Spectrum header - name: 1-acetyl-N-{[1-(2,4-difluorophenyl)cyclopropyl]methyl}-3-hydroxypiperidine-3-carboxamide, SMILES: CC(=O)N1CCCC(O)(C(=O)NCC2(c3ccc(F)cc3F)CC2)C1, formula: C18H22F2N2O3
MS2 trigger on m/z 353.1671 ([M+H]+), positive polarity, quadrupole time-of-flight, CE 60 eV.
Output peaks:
82.0653:58 84.0807:150 99.0232:33 100.0761:241 110.0603:98 119.0297:152 127.0360:999 139.0359:313 146.0533:32 147.0609:43 152.0437:69 167.0671:126
Ion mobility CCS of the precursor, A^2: 177.4
